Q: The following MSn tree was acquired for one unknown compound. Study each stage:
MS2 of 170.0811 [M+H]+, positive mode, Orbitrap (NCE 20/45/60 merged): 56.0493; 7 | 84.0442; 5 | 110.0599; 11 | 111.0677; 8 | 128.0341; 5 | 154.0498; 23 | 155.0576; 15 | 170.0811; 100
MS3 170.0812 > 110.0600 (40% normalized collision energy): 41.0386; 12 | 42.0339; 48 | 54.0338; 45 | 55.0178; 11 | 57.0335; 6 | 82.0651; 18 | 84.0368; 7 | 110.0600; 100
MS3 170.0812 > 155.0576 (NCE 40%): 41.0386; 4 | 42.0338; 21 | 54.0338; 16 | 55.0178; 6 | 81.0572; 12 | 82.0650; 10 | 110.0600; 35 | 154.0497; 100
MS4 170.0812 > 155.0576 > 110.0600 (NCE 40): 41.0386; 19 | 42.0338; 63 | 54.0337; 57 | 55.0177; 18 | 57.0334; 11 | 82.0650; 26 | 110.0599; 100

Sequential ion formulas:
C8H12NO3+ -(C2H4O2)-> C6H8NO+
C8H12NO3+ -(CH3)-> C7H9NO3+ -(CHO2)-> C6H8NO+
Q: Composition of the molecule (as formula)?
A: C8H11NO3
Q: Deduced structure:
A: Cc1nc(C(C)C)oc1C(=O)O
